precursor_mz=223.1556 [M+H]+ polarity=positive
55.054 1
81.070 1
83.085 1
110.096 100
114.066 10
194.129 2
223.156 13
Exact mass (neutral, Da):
222.1481
Which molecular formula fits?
C11H18N4O
Annotate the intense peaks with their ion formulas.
114.066 C4H8N3O+; 110.096 C7H12N+
Substructure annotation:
secondary amine; pyrrolidine
Putative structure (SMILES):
CCn1c(C2NCCC2C2CC2)n[nH]c1=O
MS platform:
Orbitrap ID-X
Energy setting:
20% (normalized)
